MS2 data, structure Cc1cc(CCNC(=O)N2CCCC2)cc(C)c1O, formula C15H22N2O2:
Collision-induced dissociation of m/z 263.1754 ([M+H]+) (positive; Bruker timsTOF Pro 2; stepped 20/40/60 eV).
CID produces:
strong (>30%): 98.061 [C5H8NO+] 149.097 [C10H13O+] 263.176 [C15H23N2O2+]
medium (5-30%): 91.055 [C7H7+] 105.071 [C8H9+] 72.082 [C4H10N+] 116.063 [C9H8+] 77.040 [C6H5+]
